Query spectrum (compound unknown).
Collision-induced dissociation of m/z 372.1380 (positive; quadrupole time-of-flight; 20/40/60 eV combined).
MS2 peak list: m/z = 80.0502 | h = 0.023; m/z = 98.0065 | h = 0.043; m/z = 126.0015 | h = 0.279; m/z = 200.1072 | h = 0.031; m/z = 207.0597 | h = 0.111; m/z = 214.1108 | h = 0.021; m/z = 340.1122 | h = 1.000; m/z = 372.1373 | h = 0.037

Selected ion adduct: [M+H]+
Anyone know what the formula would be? C19H21N3O3S
Structural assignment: COCc1ncsc1C(=O)N1CCC(c2nc3cccc(C)c3o2)CC1
